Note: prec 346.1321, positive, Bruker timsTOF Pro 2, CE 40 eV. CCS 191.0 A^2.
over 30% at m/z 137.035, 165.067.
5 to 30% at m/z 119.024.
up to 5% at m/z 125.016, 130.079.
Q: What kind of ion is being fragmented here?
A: [M+H]+
Q: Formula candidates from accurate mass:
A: C9H22ClFN7O2P (+0.9 ppm), C18H20ClN3O2 (+1.2 ppm), C16H19N5O2S (-3.3 ppm), C17H25Cl2NO2 (-4.1 ppm), C11H22F3N5S2 (-5.9 ppm); 64 CHNOPSFCl formulas within 10 ppm
Q: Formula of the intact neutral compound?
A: C18H20ClN3O2
Q: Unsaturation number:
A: 10
Q: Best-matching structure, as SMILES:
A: CCn1cc(NC(=O)N2CC(Cc3ccccc3Cl)C2)ccc1=O
